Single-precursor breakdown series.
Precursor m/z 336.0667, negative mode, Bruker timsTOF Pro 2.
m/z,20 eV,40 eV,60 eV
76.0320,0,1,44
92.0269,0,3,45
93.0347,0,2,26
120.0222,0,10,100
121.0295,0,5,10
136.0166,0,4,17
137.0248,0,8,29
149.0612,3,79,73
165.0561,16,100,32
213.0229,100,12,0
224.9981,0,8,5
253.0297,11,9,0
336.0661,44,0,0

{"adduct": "[M-H]-", "fragments": "213.0229 C9H9O4S-; 149.0612 C9H9O2-; 93.0347 C6H5O-; 92.0269 C4H2N3-; 76.0320 C6H4-", "formula": "C14H15N3O5S", "smiles": "CCOC(=O)c1ccc(S(=O)(=O)Nc2noc(C3CC3)n2)cc1"}
